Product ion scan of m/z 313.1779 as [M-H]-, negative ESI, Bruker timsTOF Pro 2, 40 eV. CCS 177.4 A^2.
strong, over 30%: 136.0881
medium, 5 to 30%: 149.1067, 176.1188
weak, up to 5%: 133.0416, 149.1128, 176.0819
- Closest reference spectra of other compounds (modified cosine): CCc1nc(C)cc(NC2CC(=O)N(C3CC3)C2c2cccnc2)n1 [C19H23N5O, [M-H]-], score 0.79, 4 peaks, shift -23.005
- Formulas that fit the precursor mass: C16H22N6O (-1.1 ppm), C13H23FN6O2 (-4.7 ppm), C18H31ClS (+5.3 ppm), C16H27FN2OS (+7.5 ppm); 23 CHNOPSFCl formulas within 10 ppm
- Composition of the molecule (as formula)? C16H22N6O
- Which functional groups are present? lactam, pyrazole, pyrimidine
- Structure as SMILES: C1CC(=O)NC(c2cnn(C)c2)C1Nc1ccnc(C(C)C)n1
